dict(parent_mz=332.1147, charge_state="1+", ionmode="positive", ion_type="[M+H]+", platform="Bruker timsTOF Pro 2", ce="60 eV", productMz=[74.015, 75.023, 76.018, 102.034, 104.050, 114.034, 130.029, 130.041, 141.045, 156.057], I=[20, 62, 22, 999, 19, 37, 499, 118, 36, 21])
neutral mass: 331.1069
precursor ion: C18H14N5O2+
fragments: 141.045 C9H5N2+, 130.029 C8H4NO+, 114.034 C8H4N+, 102.034 C7H4N+, 75.023 C6H3+
formula: C18H13N5O2
rdbe: 15
groups: amide, nitrile, benzene ring, pyrazole
smiles: N#Cc1cccc(C(=O)Nc2ccc(-n3ccc(C(N)=O)n3)cc2)c1
